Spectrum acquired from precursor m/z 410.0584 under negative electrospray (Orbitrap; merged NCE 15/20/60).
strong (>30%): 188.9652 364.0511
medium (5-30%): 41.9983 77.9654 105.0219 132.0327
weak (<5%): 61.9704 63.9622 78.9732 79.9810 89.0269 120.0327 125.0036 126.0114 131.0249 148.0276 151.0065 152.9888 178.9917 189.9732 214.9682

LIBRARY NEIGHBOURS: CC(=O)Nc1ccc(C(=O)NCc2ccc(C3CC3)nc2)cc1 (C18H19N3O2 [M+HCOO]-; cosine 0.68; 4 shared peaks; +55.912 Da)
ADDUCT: [M+HCOO]-
CANDIDATE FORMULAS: C16H16ClN3O3S (+0.3 ppm), C11H19ClF3N3OS2 (-2.2 ppm), C10H17F2NO9S (+2.7 ppm), C14H21ClNO4PS (-4.2 ppm); 68 CHNOPSFCl formulas within 5 ppm
FORMULA: C16H16ClN3O3S
FRAGMENTS: 364.0511 C16H15ClN3O3S-, 214.9682 C7H4ClN2O2S-, 79.9810 H2NO2S-, 77.9654 NO2S-, 41.9983 CNO-
SMILES: CC1Cc2ccccc2N1NC(=O)c1ccc(Cl)c(S(N)(=O)=O)c1
NAME: Indapamide
